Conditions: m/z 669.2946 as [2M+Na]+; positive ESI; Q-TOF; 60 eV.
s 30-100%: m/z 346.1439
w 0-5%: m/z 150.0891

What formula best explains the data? C17H22FNO4
Functional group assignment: carboxylic acid; amide; benzene ring; aryl fluoride
Best-matching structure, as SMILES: CCC(CC)(CNC(=O)C1COc2cc(F)ccc2C1)C(=O)O
